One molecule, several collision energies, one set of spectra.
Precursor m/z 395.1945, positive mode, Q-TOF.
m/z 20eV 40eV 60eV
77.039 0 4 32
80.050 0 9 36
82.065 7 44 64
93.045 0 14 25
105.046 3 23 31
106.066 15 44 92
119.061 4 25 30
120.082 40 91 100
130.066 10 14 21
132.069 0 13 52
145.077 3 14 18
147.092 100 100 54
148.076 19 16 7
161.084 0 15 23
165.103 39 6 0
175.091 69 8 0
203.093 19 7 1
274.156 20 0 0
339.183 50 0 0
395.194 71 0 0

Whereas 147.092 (C9H11N2+) is the most intense fragment under gentle conditions, 120.082 (C8H10N+) prevails under harsh ones.
ADDUCT: [M+H]+
FORMULA: C19H22N8O2
SMILES: NC(=O)CCN(C(=O)C1CCN(c2ccc3nnnn3n2)CC1)c1ccccc1
